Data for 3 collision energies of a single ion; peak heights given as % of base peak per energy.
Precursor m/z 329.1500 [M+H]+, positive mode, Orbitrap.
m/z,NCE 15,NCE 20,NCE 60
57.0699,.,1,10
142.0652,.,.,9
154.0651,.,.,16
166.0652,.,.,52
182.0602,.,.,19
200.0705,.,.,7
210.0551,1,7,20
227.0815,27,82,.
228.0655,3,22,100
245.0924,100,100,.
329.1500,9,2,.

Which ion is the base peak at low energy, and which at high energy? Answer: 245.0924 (C13H13N2O3+) and 228.0655 (C13H10NO3+), respectively.
Question: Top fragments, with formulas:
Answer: 245.0924 C13H13N2O3+, 228.0655 C13H10NO3+, 227.0815 C13H11N2O2+, 210.0551 C13H8NO2+, 182.0602 C12H8NO+, 154.0651 C11H8N+, 57.0699 C4H9+
Question: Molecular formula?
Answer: C18H20N2O4
Question: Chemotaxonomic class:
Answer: Pyridinecarboxylic acids and derivatives
Question: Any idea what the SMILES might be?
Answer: CC(C)CC(=O)n1cc(C(N)=O)c(=O)cc1C(O)c1ccccc1
